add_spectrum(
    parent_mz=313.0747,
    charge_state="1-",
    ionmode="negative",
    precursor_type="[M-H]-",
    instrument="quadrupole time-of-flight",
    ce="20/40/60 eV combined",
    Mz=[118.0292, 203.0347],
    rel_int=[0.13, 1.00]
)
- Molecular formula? C15H11FN4O3
- SMILES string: O=[N+]([O-])c1cccc(-c2noc(CNc3ccc(F)cc3)n2)c1
